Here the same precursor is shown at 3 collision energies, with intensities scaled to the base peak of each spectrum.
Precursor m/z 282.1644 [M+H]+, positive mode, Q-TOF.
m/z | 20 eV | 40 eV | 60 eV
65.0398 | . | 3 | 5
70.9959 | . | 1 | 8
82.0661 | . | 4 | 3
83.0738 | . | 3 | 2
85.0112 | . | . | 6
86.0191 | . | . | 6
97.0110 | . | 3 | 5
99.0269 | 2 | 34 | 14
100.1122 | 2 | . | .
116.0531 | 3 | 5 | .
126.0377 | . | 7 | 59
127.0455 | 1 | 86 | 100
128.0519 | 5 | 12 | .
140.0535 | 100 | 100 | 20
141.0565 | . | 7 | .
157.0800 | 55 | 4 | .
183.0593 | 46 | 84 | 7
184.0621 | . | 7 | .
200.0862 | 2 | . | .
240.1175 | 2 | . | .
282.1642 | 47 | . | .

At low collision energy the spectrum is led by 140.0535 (C7H10NS+); at high energy, 127.0455 (C6H9NS+) takes over.
{"formula": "C14H23N3OS", "smiles": "C=CCC(CC)NC(=O)NCCc1sc(C)nc1C"}
